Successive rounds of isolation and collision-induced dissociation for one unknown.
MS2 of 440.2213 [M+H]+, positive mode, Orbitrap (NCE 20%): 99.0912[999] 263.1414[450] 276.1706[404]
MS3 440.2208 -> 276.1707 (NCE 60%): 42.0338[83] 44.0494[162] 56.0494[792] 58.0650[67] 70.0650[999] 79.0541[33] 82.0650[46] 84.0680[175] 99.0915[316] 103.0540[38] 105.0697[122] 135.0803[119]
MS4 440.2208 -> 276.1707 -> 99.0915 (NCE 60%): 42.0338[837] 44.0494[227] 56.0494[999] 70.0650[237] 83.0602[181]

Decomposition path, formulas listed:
C22H27FN7O2+ -(C7H5FN4)-> C15H22N3O2+ -(C10H11NO2)-> C5H11N2+
Give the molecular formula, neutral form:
C22H26FN7O2
Connectivity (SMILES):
c1cc(OC)ccc1CCNC(=O)N1CCN(Cc2nnnn2-c2cccc(F)c2)CC1
